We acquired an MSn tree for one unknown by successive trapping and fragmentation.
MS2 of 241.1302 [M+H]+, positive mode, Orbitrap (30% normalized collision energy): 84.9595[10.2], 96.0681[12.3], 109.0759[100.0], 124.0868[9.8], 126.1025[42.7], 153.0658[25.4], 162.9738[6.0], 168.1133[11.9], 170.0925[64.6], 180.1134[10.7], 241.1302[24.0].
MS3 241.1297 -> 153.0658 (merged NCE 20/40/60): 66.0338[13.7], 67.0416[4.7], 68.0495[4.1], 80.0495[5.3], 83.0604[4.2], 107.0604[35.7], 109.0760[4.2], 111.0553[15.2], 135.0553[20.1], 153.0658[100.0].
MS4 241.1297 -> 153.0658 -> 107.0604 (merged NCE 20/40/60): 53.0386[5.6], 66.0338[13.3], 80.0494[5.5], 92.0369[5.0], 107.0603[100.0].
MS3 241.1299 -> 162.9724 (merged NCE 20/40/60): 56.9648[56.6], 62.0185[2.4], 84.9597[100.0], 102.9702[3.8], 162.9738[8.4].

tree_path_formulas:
C10H17N4O3+ -(C3H8N2O)-> C7H9N2O2+ -(CH2O2)-> C6H7N2+
FORMULA	C10H16N4O3
NP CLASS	Amino acids and Peptides / Small peptides / Dipeptides
SMILES	Cn1cncc1CC(NC(=O)CCN)C(=O)O
NAME	Anserine
